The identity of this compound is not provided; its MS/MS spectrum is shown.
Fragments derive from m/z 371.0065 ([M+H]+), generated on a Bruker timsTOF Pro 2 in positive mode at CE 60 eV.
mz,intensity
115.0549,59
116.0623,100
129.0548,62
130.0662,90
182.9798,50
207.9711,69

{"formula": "C14H15BrN2O3S", "smiles": "n1oc(C)c(S(=O)(=O)N2CCc3cc(Br)ccc3C2)c1C"}
